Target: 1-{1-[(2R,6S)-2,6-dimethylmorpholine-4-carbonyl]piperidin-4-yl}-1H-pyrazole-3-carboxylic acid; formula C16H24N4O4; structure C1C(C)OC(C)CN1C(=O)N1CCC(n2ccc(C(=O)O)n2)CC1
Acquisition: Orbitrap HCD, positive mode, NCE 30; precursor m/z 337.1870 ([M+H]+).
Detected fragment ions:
+++ (> 30 %)	142.0861	196.1080	222.0875
++ (5–30 %)	59.0490	67.0541	84.0443	84.0806	95.0239	110.0599	113.0344	178.0977	225.1600	240.0980
+ (≤ 5 %)	56.0131	114.0913	204.0768
